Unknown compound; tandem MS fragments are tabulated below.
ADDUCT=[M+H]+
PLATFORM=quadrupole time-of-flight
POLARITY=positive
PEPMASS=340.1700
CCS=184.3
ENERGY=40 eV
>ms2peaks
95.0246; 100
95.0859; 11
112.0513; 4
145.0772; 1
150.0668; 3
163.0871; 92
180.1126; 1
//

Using [M+H]+, the arithmetic 340.1700 - 1.0073 gives 339.1627 Da for M.
Exam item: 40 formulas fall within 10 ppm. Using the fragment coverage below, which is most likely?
C14H19F2N7O +2.4 ppm, 100%
C16H25N3O3S +3.1 ppm, 100%
C18H26ClNO3 +7.7 ppm, 100%
C13H21N7O4 -8.2 ppm, 100%
C16H25N3O3S and C13H21N7O4 tie on the fragments. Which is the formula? C16H25N3O3S (+3.1 ppm, RDBE 6).
Sub-formulas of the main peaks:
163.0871 C9H11N2O+, loss of C7H15NO2S
112.0513 C4H6N3O+, loss of C12H20O2S
95.0859 C7H11+, loss of C9H15N3O3S
95.0246 C4H3N2O+, loss of C12H23NO2S
Proposed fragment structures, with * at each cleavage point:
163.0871 *C(=O)c1ccn(C2CCCC2)n1
112.0513 *NC(=O)c1ccn(*)n1
95.0246 *C(=O)c1ccn(*)n1
Hence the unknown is CC1(C)CC(NC(=O)c2ccn(C3CCCC3)n2)CCS1(=O)=O, corresponding to C16H25N3O3S.
